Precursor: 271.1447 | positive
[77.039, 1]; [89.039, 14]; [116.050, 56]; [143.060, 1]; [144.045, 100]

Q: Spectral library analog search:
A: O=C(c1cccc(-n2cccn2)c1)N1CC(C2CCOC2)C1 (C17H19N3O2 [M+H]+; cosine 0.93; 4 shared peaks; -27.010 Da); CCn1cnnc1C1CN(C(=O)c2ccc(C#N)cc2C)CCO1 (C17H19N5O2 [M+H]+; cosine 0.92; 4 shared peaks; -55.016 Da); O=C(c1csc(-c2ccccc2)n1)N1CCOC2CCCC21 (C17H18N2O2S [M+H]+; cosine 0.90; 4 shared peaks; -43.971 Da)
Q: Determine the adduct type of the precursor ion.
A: [M+H]+
Q: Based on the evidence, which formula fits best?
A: C16H18N2O2
Q: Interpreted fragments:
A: 144.045 C9H6NO+, 116.050 C8H6N+, 89.039 C7H5+
Q: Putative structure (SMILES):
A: Cc1ccc(C(=O)N2CC(C3CCOC3)C2)cc1C#N
Q: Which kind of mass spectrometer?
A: Bruker timsTOF Pro 2
Q: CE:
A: 40 eV
Q: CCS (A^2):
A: 169.4
